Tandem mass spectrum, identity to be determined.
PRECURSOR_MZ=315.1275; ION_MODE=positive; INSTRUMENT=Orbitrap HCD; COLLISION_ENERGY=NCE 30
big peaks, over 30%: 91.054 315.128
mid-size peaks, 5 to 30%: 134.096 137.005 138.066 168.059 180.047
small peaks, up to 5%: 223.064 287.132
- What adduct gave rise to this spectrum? [M+H]+
- Elemental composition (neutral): C16H18N4OS
- Does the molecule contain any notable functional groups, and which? lactam, benzene ring, piperazine
- Name: 1-benzyl-4-(5-cyclopropyl-1,3,4-thiadiazol-2-yl)piperazin-2-one
- Propose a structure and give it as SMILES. O=C1CN(c2nnc(C3CC3)s2)CCN1Cc1ccccc1
